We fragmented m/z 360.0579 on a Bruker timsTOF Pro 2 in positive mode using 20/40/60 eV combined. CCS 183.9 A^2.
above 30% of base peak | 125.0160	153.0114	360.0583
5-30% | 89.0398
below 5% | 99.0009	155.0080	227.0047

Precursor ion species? [M+H]+. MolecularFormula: C17H14ClN3O2S. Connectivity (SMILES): COc1cccc(-c2nsc(NC(=O)c3ccc(C)cc3Cl)n2)c1. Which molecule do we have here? 2-chloro-N-[3-(3-methoxyphenyl)-1,2,4-thiadiazol-5-yl]-4-methylbenzamide.
